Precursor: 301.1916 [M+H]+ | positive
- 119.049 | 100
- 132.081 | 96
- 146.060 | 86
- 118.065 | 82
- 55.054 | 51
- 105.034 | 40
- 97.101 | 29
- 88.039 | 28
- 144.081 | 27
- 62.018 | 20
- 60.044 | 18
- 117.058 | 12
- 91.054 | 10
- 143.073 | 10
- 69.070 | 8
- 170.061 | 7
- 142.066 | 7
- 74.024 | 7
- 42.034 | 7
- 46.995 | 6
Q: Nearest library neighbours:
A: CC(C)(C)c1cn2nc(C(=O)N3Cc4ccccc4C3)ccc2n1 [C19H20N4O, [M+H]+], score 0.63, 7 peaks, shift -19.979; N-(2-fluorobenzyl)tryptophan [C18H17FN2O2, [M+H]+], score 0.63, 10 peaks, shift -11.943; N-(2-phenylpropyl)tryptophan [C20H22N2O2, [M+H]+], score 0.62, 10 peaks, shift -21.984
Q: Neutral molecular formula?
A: C18H24N2O2
Q: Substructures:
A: carboxylic acid, secondary amine, benzene ring, indole
Q: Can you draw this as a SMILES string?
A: O=C(O)C(Cc1c[nH]c2ccccc12)NCC1CCCCC1
Q: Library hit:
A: N-(cyclohexylmethyl)tryptophan
Q: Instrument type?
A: Orbitrap ID-X
Q: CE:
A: NCE 60%
